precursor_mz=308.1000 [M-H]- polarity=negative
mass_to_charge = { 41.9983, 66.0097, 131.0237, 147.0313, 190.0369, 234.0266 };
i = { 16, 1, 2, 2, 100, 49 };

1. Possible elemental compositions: C12H15N5O5 (-0.1 ppm), C11H21FN3O2PS (-1.1 ppm), C13H11N9O (-4.5 ppm); 20 CHNOPSFCl formulas within 5 ppm
2. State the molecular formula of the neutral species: C12H15N5O5
3. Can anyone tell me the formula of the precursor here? C12H14N5O5-
4. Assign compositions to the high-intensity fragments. 234.0266 C8H4N5O4-; 190.0369 C7H4N5O2-; 41.9983 CNO-
5. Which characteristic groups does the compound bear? carboxylic acid; carbamate; imidazole; pyrimidine
6. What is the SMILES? CC(C)(C)OC(=O)Nc1nc(=O)c2ncn(CC(=O)O)c2[nH]1
7. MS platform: Orbitrap ID-X, MSn scans merged into one pseudo-MS2
8. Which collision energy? NCE 15/20/40/60 merged
